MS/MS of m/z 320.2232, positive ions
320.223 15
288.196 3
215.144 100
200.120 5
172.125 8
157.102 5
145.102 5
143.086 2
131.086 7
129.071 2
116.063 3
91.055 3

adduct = [M+H]+
formula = C19H29NO3
fragments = 215.144 C15H19O+, 172.125 C13H16+, 131.086 C10H11+
groups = amide, alcohol, methoxy, benzene ring
smiles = COCC(O)CNC(=O)c1ccc2c(c1)C(C)(C)CCC2(C)C
name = N-(2-hydroxy-3-methoxypropyl)-5,5,8,8-tetramethyl-5,6,7,8-tetrahydronaphthalene-2-carboxamide
instrument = Bruker timsTOF Pro 2
collision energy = stepped 20/40/60 eV
ccs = 268.6
